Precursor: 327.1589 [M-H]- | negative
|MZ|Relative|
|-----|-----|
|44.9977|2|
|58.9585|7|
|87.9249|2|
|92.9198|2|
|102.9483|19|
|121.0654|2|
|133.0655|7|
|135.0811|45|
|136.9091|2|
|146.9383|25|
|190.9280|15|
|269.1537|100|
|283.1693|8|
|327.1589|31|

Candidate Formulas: C13H21FN6O3 (+0.8 ppm), C18H26F2OS (-3.2 ppm), C20H24O4 (-3.9 ppm), C16H20N6O2 (+4.3 ppm); 21 CHNOPSFCl formulas within 5 ppm
Formula: C20H24O4
Rdbe: 9
Smiles: Cc1cc(OCC(=O)O)cc(C)c1Cc1ccc(O)c(C(C)C)c1
Name: Sobetirome
Instrument: Orbitrap ID-X
Collision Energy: NCE 20/30/60 merged
